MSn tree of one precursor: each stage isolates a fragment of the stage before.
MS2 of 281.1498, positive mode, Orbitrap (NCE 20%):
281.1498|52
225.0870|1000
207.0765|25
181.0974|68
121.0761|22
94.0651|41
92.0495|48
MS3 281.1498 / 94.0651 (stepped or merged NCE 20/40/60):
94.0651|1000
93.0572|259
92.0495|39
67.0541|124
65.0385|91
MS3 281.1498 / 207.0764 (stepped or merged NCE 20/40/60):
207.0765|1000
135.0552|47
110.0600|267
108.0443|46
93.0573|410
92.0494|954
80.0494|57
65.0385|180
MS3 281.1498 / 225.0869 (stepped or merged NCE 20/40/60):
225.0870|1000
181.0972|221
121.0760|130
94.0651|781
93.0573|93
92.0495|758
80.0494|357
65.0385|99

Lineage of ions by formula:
C14H21N2O4+, minus C8H13NO4 gives C6H8N+
C14H21N2O4+, minus C4H10O gives C10H11N2O3+
C14H21N2O4+, minus C4H8 gives C10H13N2O4+
{"adduct": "[M+H]+", "formula": "C14H20N2O4", "smiles": "CC(C)(C)OC(=O)N(CCC(=O)O)Cc1cccnc1"}
